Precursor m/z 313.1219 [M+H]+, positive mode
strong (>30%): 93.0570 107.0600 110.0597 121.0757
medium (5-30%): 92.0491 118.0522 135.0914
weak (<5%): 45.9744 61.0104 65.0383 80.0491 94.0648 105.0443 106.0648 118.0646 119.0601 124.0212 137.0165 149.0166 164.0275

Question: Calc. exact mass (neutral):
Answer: 312.1157
Question: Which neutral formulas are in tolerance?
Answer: C22H16O2 (-1.3 ppm), C13H18FN4O2P (-1.7 ppm), C13H22ClFO5 (+2.1 ppm), C15H16N6S (-3.5 ppm), C17H19F3S (-4.3 ppm); 27 CHNOPSFCl formulas within 5 ppm
Question: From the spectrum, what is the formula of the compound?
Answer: C15H16N6S
Question: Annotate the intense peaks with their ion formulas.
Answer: 135.0914 C8H11N2+, 121.0757 C7H9N2+, 107.0600 C6H7N2+, 93.0570 C6H7N+, 92.0491 C6H6N+
Question: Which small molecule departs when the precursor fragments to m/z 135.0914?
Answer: C7H6N4S
Question: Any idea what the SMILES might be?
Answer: c1ccc(-n2nnnc2SCCNCc2ccccn2)cc1
Question: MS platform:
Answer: Orbitrap ID-X
Question: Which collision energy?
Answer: NCE 60
